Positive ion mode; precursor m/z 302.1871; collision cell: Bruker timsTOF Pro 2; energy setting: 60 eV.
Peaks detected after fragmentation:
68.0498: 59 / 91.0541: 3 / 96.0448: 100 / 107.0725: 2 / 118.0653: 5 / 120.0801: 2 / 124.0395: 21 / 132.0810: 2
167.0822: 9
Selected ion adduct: [M+H]+. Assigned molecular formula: C17H23N3O2. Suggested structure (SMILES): C(CNC(=O)c1oc(C)nc1C)N(CC)c1ccccc1C.
